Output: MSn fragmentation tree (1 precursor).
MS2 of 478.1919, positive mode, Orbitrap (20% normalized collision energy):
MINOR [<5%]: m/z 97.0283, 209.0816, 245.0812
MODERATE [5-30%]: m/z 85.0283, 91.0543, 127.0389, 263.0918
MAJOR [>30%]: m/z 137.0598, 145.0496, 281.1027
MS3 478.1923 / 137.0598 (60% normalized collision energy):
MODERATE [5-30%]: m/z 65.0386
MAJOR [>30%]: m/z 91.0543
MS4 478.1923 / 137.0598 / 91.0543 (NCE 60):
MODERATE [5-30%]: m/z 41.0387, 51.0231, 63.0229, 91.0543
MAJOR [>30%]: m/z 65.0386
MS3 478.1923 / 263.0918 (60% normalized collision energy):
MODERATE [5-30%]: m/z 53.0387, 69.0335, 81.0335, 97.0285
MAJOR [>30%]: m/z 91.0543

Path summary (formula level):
C20H32NO12+, minus C12H23NO10 gives C8H9O2+, minus CH2O2 gives C7H7+
C20H32NO12+, minus C6H17NO7 gives C14H15O5+
adduct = [M+NH4]+
formula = C20H28O12
class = Organic oxygen compounds > Organooxygen compounds > Carbohydrates and carbohydrate conjugates
smiles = C(OC(=O)Cc1ccccc1)C1OC(OC2OC(CO)C(O)C(O)C2O)C(O)C(O)C1O
